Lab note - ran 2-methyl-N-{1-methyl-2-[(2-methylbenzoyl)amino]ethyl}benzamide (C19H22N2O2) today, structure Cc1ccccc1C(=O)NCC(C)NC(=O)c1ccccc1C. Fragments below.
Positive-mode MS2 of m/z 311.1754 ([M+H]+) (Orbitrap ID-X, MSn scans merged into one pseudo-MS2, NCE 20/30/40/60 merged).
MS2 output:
low abundance	58.065 [C3H8N+]
less abundant	109.065, 175.123 [C11H15N2+], 176.107 [C11H14NO+], 311.176 [C19H23N2O2+]
abundant	65.038, 91.054 [C7H7+], 119.049 [C8H7O+]
